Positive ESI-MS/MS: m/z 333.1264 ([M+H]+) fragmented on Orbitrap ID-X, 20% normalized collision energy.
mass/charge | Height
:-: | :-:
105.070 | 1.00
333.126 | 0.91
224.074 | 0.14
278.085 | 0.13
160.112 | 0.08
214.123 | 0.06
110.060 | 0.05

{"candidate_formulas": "C17H20N2O3S (-1.0 ppm), C10H14F6N6 (+2.1 ppm), C19H21ClO3 (+3.6 ppm), C11H26Cl2N4OS (-4.0 ppm); 37 CHNOPSFCl formulas within 5 ppm", "formula": "C17H20N2O3S", "precursor_ion": "C17H21N2O3S+", "smiles": "Cc1cc(OC2CN(S(=O)(=O)CCc3ccccc3)C2)ccn1", "name": "2-methyl-4-{[1-(2-phenylethanesulfonyl)azetidin-3-yl]oxy}pyridine"}
